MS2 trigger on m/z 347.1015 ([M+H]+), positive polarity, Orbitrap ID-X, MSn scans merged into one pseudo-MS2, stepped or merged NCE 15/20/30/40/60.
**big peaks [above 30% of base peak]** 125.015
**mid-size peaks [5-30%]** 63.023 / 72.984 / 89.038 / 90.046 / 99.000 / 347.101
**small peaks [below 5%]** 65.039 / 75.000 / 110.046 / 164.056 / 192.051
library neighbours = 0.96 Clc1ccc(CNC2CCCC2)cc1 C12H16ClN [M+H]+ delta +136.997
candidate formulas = C15H15ClN6O2 (-0.8 ppm), C10H16Cl2N10 (+1.7 ppm), C10H15ClF4N6O (+3.0 ppm), C9H15F4N6O2P (+3.5 ppm); 51 CHNOPSFCl formulas within 5 ppm
formula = C15H15ClN6O2
fragments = 125.015 C7H6Cl+, 90.046 C7H6+, 89.038 C7H5+
smiles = CN(Cc1ccc(Cl)cc1)C(=O)CCc1nc(-c2ncn[nH]2)no1
